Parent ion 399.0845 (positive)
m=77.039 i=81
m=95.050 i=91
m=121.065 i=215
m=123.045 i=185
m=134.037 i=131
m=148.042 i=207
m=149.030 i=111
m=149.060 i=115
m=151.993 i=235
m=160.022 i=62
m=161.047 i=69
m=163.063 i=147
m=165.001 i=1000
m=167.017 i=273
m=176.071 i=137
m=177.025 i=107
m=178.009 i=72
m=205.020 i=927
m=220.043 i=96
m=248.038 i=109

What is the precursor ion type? [M+H]+
Which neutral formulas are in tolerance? C20H18N2O3S2 (+3.4 ppm), C20H18F4S2 (-3.5 ppm), C17H22ClF3OS2 (+4.9 ppm), C15H13ClF6N4 (+9.9 ppm); 231 CHNOPSFCl formulas within 10 ppm
Formula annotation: C20H18N2O3S2
Are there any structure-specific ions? 77.039 = phenyl
Which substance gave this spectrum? 4-[2-(2,3-dimethoxyphenyl)-1,3-thiazole-4-carbonyl]-3,4-dihydro-2H-1,4-benzothiazine
Assigned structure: COc1cccc(-c2nc(C(=O)N3CCSc4ccccc43)cs2)c1OC
Which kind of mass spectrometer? Bruker timsTOF Pro 2
Which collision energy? 60 eV
